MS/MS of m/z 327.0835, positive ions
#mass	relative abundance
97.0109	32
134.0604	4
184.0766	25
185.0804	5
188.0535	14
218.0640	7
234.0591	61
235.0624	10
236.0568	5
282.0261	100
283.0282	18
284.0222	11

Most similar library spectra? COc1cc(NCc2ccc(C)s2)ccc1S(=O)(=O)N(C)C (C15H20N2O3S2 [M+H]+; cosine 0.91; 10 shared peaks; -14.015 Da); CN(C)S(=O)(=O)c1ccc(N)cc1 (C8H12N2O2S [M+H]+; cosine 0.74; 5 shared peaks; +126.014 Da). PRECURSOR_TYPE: [M+H]+. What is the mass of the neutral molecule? 326.0759. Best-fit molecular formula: C14H18N2O3S2. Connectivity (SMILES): COc1cc(NCc2cccs2)ccc1S(=O)(=O)N(C)C. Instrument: Bruker timsTOF Pro 2. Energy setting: 20 eV. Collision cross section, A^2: 174.8.
